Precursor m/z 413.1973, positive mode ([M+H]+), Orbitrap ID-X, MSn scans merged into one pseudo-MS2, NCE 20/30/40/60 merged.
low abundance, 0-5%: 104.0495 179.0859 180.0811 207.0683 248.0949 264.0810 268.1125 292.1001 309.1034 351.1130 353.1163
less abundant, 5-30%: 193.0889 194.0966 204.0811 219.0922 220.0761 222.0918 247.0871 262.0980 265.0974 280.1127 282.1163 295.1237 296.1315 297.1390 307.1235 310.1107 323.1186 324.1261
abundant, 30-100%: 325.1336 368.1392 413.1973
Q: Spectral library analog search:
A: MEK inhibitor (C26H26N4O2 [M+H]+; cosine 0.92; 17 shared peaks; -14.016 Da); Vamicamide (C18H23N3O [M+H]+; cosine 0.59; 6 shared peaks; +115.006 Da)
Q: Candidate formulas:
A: C25H24N4O2 (+0.2 ppm), C17H25F5N4O2 (+0.6 ppm), C18H24N10S (-1.4 ppm), C14H26F6N4O3 (-2.2 ppm), C15H25FN10OS (-4.2 ppm); 59 CHNOPSFCl formulas within 5 ppm
Q: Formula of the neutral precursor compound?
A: C25H24N4O2
Q: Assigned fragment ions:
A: 368.1392 C23H18N3O2+; 325.1336 C22H17N2O+; 310.1107 C21H14N2O+; 297.1390 C21H17N2+; 295.1237 C21H15N2+; 219.0922 C15H11N2+; 204.0811 C15H10N+; 194.0966 C14H12N+
Q: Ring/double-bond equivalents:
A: 16
Q: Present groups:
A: amide, tertiary amine, benzene ring, indole
Q: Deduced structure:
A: CN(C)Cc1cccc(N=C(c2ccccc2)c2c(O)[nH]c3cc(C(N)=O)ccc23)c1
